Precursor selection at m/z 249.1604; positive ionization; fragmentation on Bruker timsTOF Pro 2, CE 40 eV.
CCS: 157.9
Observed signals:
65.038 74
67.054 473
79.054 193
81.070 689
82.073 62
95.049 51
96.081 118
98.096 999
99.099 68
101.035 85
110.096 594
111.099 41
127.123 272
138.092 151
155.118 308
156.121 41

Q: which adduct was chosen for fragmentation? [M+H]+. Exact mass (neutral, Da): 248.1525. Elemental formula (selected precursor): C14H21N2O2+. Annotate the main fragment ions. 110.096 C7H12N+; 98.096 C6H12N+; 81.070 C6H9+. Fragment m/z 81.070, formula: C6H9+. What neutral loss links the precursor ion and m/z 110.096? C7H9NO2. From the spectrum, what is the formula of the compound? C14H20N2O2. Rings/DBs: 6. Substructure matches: amide, lactam, piperazine. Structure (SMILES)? O=C1CN(C(=O)C2CC=CC2)C2CCCCC2N1.
